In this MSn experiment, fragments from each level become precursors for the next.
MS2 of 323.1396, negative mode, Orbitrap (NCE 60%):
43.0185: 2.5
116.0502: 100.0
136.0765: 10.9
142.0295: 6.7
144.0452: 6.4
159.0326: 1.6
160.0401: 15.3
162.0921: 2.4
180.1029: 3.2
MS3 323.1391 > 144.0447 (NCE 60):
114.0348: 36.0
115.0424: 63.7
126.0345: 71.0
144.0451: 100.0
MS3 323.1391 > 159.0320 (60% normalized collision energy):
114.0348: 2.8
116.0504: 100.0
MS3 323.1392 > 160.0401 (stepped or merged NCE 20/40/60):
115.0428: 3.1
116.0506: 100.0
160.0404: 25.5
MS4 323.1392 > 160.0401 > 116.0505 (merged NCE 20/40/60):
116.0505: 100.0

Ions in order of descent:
C19H19N2O3- -(C10H13NO2)-> C9H6NO-
C19H19N2O3- -(C10H14NO)-> C9H5NO2-
C19H19N2O3- -(C10H13NO)-> C9H6NO2- -(CO2)-> C8H6N-
Ionization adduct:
[M-H]-
Determine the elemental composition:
C19H20N2O3
Structure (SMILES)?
O=C(OC1CC2CC3CC(C1)N2CC3=O)c1c[nH]c2ccccc12
Identify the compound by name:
dolasetron
